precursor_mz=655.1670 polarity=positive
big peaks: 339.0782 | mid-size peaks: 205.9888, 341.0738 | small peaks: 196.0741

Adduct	[2M+Na]+
Formula	C16H16N2O3S
Precursor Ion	C32H32N4NaO6S2+
Fragments	205.9888 C7H5NNaO3S+; 196.0741 C11H11NNaO+
Smiles	C1CCc2ccccc2N1C(=O)CS(=O)(=O)c1ccccn1
Instrument	Bruker timsTOF Pro 2
Collision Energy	60 eV
Ccs	251.4
